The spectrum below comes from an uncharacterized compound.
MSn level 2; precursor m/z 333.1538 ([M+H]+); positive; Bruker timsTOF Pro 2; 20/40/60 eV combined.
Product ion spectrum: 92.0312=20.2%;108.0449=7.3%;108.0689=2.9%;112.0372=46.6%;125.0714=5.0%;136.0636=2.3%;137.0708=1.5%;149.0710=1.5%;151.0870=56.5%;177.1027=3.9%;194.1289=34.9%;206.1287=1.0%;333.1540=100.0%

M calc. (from [M+H]+): 333.1538 - 1.0073 = 332.1465 Da
Elemental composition C14H19F3N4O2 (+1.5 ppm, RDBE 6), picked from 51 formulas within 10 ppm.
Top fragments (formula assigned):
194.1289 C10H16N3O+, loss of C4H4F3NO
177.1027 C10H13N2O+, loss of C4H7F3N2O
151.0870 C8H11N2O+, loss of C6H9F3N2O
125.0714 C6H9N2O+, loss of C8H11F3N2O
112.0372 C3H5F3N+, loss of C11H15N3O2
108.0449 C6H6NO+, loss of C8H14F3N3O
92.0312 C3H4F2N+, loss of C11H16FN3O2
Fragments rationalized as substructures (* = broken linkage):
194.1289 *N1CCN(c2cc(OC)ccn2)CC1
177.1027 *CCN(CC*)c1cc(OC)ccn1
125.0714 *CC(=O)N1CCN(*)CC1
112.0372 *CNCC(F)(F)F
With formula C14H19F3N4O2, the structure that explains the spectrum is COc1ccnc(N2CCN(C(=O)CNCC(F)(F)F)CC2)c1.
